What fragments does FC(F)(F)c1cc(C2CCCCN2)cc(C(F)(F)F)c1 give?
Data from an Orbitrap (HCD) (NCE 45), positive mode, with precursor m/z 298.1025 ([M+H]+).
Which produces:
- DOMINANT: 213.0887 [C12H12F3+], 227.0293 [C9H5F6+], 233.0386 [C11H6F5+], 253.0448 [C11H7F6+], 298.1027 [C13H14F6N+]
- INTERMEDIATE: 66.0149, 185.0574 [C10H8F3+], 213.0325 [C11H5F4+], 222.0339 [C9H5F5N+], 235.0542 [C11H8F5+], 241.0638 [C13H9F4+], 258.0902 [C13H12F4N+], 261.0699 [C13H10F5+], 281.0763 [C13H11F6+]
- MINOR: 67.0542 [C5H7+], 193.0825 [C12H11F2+], 212.0808 [C12H11F3+], 215.0480 [C11H7F4+], 221.0579, 238.0841 [C13H11F3N+]
